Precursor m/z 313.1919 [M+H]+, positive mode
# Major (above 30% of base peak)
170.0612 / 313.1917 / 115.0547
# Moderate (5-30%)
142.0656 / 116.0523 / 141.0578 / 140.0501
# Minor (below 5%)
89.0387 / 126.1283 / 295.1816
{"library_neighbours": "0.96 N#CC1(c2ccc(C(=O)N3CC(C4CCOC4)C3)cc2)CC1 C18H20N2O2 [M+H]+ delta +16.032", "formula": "C19H24N2O2", "name": "1-{4-[3-(hydroxymethyl)-3-(propan-2-yl)pyrrolidine-1-carbonyl]phenyl}cyclopropane-1-carbonitrile", "smiles": "CC(C)C1(CO)CCN(C(=O)c2ccc(C3(C#N)CC3)cc2)C1", "instrument": "Bruker timsTOF Pro 2", "collision_energy": "stepped 20/40/60 eV", "ccs": "183.7"}
